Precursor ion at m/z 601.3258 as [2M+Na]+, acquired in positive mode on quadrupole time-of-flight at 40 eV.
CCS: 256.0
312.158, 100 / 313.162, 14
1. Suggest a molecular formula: C17H23NO3
